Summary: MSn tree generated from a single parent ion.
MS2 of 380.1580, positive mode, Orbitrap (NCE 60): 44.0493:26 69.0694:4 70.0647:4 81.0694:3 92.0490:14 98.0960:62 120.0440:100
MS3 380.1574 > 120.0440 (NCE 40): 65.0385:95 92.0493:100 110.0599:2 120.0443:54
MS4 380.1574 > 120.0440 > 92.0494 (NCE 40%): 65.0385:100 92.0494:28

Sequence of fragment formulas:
C19H21F3N3O2+ -(C12H15F3N2O)-> C7H6NO+ -(CO)-> C6H6N+
adduct: [M+H]+
formula: C19H20F3N3O2
smiles: O=C(Cc1cccnc1)N1CCCC(COc2ncccc2C(F)(F)F)C1
